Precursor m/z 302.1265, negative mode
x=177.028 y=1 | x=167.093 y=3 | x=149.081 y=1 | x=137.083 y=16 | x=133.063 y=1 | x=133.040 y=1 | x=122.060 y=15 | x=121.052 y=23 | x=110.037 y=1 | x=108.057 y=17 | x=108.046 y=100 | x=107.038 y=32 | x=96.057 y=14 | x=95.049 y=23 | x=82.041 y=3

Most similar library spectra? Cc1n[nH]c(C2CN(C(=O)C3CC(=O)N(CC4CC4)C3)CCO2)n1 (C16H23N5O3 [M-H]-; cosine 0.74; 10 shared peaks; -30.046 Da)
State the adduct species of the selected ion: [M-H]-
Monoisotopic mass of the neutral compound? 303.1331
Identify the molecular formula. C14H17N5O3
Proposed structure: Cc1n[nH]c(C2CN(C(=O)c3cncc(C)c3O)CCO2)n1
Which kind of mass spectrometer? Bruker timsTOF Pro 2
Which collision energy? 60 eV
CCS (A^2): 169.1
